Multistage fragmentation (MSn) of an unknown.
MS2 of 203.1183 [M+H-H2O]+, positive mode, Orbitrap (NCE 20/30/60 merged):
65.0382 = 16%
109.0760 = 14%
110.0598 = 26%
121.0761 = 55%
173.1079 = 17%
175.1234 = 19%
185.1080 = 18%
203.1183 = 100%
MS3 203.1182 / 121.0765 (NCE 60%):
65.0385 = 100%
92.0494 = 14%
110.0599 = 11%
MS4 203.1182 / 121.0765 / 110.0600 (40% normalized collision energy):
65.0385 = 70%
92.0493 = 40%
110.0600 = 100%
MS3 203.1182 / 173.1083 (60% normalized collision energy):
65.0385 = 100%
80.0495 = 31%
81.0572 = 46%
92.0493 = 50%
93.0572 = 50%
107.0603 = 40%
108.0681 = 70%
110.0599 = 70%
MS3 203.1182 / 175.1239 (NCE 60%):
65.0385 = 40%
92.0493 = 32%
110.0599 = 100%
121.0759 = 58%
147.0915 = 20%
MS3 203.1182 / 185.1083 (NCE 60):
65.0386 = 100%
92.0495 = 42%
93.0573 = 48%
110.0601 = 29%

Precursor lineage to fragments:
C12H15N2O+, minus C5H6O gives C7H9N2+
C12H15N2O+, minus CH2O gives C11H13N2+
C12H15N2O+, minus CO gives C11H15N2+
C12H15N2O+, minus H2O gives C12H13N2+
- Provide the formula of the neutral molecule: C12H16N2O2
- Structural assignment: Cc1ccc(N2CCC(C(=O)O)CC2)nc1
- Proposed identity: 1-(5-methylpyridin-2-yl)piperidine-4-carboxylic acid
